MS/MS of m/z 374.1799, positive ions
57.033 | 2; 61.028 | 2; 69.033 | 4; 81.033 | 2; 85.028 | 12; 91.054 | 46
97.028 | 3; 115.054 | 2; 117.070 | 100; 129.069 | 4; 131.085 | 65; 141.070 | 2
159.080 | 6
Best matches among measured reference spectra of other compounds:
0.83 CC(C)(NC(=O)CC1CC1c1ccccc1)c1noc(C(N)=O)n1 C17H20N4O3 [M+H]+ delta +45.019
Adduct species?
[M+NH4]+
Formulas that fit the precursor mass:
C10H21FN6O7 (+1.4 ppm), C17H24O8 (-2.9 ppm), C13H26ClFN4O2S (+3.3 ppm), C21H24O3S (+4.1 ppm), C13H21ClN8O2 (-4.3 ppm); 40 CHNOPSFCl formulas within 5 ppm
Which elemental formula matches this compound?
C17H24O8
Precursor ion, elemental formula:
C17H28NO8+
Formula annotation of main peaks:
159.080 C11H11O+, 131.085 C10H11+, 117.070 C9H9+, 91.054 C7H7+, 85.028 C4H5O2+
Characteristic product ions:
91.054 = benzyl/tropylium
Can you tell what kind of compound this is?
Fatty Acyls / Fatty acyl glycosides
Suggested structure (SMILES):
O=C(O)CC(CCc1ccccc1)OC1OC(CO)C(O)C(O)C1O
Which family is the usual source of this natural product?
Lamiaceae
Instrument:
Orbitrap ID-X
Collision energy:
NCE 60%
